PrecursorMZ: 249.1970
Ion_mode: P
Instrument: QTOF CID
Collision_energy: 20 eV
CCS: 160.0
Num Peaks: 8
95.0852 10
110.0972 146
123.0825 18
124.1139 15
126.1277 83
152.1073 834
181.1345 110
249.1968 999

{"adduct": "[M+H-H2O]+", "neutral_mass": "266.1994", "formula": "C15H26N2O2", "fragments": "181.1345 C10H17N2O+; 152.1073 C9H14NO+; 126.1277 C8H16N+; 110.0972 C7H12N+", "smiles": "O=C(NCCC1(O)CCC1)N1CCCC(C2CC2)C1"}
